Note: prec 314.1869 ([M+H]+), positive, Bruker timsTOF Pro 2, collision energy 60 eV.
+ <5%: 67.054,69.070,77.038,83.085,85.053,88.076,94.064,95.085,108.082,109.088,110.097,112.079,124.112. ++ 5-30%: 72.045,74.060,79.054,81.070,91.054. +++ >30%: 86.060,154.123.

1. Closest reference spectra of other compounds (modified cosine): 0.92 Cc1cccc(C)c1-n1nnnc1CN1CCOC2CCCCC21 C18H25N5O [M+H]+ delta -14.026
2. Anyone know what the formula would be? C18H23N3O2
3. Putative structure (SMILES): c1ccc(Cc2noc(CN3CCOC4CCCCC43)n2)cc1
